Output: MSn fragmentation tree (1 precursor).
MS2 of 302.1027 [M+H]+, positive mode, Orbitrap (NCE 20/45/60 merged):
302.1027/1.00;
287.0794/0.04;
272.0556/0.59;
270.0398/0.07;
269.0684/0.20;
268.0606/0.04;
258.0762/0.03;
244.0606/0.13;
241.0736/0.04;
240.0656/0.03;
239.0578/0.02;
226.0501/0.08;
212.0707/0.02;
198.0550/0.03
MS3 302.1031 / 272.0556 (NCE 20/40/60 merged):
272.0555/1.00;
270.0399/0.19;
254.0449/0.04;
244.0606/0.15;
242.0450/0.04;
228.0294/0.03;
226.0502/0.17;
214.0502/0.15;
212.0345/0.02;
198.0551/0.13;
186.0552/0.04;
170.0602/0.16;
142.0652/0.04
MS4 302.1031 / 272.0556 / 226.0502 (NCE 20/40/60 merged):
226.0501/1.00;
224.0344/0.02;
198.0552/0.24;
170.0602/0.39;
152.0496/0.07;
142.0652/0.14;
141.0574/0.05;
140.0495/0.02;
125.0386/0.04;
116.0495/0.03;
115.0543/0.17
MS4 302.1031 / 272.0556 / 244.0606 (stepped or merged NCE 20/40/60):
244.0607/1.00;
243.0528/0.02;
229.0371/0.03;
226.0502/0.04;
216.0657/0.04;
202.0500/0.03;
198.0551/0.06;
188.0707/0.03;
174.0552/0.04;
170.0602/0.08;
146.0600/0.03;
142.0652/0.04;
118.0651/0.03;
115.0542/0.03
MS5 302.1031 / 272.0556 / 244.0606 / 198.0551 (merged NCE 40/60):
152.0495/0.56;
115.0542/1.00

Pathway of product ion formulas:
C16H16NO5+, minus C2H6 gives C14H10NO5+, minus CH2O2 gives C13H8NO3+
C16H16NO5+, minus C2H6 gives C14H10NO5+, minus CO gives C13H10NO4+, minus CH2O2 gives C12H8NO2+
Question: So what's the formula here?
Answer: C16H15NO5
Question: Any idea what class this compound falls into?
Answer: Benzoquinolines
Question: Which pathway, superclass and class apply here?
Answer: Alkaloids; Anthranilic acid alkaloids
Question: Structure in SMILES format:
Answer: COc1cc2c(c(O)c1OC)c(=O)c1cccc(O)c1n2C
Question: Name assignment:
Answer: 1,5-dihydroxy-2,3-dimethoxy-10-methyl-9-acridone
Question: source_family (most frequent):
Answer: Rutaceae
